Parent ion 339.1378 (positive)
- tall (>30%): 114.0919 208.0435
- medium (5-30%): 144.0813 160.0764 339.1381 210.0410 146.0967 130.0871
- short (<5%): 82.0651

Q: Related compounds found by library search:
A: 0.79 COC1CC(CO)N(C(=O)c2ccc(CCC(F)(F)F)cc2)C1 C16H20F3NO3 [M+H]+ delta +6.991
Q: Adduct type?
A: [M+H]+
Q: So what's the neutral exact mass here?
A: 338.1300
Q: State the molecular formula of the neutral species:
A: C16H22N2O4S
Q: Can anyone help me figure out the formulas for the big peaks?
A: 208.0435 C10H10NO2S+, 144.0813 C10H10N+, 114.0919 C6H12NO+
Q: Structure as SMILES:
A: COC1CC(CO)N(S(=O)(=O)c2c(C)n(C)c3ccccc23)C1
Q: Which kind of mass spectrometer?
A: Bruker timsTOF Pro 2
Q: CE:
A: 20 eV
Q: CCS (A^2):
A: 170.2
